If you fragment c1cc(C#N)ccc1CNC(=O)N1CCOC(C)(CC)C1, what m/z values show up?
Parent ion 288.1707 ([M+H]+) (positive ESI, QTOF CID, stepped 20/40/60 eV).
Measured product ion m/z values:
288.171 25 C16H22N3O2+
220.108 4 C11H14N3O2+
130.123 100 C7H16NO+
116.050 13 C8H6N+
112.112 4 C7H14N+
89.038 6 C7H5+
86.096 2 C5H12N+
74.060 5 C3H8NO+
70.065 7 C4H8N+
69.070 5 C5H9+
CCS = 174.8
